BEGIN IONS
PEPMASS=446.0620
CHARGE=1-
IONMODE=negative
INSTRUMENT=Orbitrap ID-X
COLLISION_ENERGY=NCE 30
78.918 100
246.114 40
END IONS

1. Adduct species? [M-H]-
2. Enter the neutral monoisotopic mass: 447.0681
3. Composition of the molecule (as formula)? C21H22BrNO5
4. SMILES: CCOC(=O)C1=C(CC)NC2=C(C(=O)CCC2)C1c1cc2c(cc1Br)OCO2
